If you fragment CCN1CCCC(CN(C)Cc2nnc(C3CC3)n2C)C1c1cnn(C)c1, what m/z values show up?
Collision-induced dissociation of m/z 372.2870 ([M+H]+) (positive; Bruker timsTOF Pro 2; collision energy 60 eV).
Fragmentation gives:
**High (>30%)** 136.087 [C7H10N3+]
**Mid (5-30%)** 82.065 [C5H8N+] / 95.061 [C5H7N2+] / 135.082
**Low (<5%)** 68.050 [C4H6N+] / 134.072 [C7H8N3+]
Ion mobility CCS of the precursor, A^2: 194.2
